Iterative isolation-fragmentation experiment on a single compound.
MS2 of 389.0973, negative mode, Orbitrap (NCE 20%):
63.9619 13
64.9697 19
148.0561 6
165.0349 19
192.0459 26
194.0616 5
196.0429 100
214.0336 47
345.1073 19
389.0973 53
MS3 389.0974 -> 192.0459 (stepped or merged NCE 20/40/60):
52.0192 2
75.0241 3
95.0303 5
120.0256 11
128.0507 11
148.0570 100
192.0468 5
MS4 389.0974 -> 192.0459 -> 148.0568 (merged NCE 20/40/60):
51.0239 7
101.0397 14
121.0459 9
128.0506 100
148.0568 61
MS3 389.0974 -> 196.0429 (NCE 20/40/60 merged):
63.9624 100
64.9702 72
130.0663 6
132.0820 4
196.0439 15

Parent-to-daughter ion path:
C19H18FN2O4S- -(C10H8FNO2)-> C9H10NO2S-
ADDUCT	[M-H]-
FORMULA	C19H19FN2O4S
SMILES	O=C(O)c1cc(F)cc2c1CN(S(=O)(=O)N1CCc3ccccc3C1)CC2
